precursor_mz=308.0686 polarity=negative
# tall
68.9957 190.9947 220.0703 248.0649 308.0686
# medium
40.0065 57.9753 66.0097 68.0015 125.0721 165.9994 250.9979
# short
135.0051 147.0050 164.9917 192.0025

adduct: [M-H]-
formula: C11H14F3N3O2S
smiles: CC(C)(C)C(=O)NC1(C(F)(F)F)N=C2SCCN2C1=O
instrument: Orbitrap ID-X, MSn scans merged into one pseudo-MS2
collision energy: stepped or merged NCE 20/30/40/60
